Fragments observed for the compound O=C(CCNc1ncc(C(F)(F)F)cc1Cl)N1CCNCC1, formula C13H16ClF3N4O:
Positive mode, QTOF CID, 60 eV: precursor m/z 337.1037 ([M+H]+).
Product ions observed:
#m/z	I	label
87.0922	88	C4H11N2+
126.0160	23
146.0221	97	C6H3F3N+
159.9773	39
173.0334	63
179.9831	234	C6H2ClF3N+
181.9987	91	C6H4ClF3N+
197.0101	38	C6H5ClF3N2+
209.0095	999	C7H5ClF3N2+
